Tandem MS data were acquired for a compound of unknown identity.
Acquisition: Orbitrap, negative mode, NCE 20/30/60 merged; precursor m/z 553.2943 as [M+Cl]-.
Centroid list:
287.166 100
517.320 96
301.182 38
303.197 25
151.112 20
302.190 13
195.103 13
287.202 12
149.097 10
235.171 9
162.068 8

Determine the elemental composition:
C30H46O7
Class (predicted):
Lipids and lipid-like molecules / Prenol lipids
What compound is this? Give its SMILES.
O=C(O)C(C)CC(=O)CC(C)C1CC(O)C2(C)C3=C(C(=O)CC12C)C1(C)CCC(O)C(C)(C)C1CC3O
Q: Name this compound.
Ganoderic Acid C2
